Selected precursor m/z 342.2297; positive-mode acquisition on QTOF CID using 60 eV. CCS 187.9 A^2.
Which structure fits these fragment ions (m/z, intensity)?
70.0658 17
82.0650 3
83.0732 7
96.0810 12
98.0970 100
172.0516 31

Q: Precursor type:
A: [M+H]+
Q: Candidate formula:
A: C19H27N5O
Q: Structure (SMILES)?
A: CC(C)CN(C(=O)c1ncn(-c2ccccc2)n1)C1CCN(C)CC1
